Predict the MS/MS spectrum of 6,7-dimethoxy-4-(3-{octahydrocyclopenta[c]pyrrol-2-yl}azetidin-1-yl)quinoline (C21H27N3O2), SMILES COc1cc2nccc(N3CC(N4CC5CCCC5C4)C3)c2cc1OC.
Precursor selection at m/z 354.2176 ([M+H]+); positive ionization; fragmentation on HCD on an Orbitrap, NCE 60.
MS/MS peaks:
44.0493  30 (C2H6N+); 58.0648  58 (C3H8N+); 81.0695  86 (C6H9+); 95.0852  42 (C7H11+); 124.1117  563 (C8H14N+); 173.0710  60 (C10H9N2O+); 185.0712  33 (C11H9N2O+); 186.0788  106 (C11H10N2O+); 201.0659  167 (C11H9N2O2+); 202.0735  173 (C11H10N2O2+); 216.1037  23; 217.0973  999 (C12H13N2O2+)
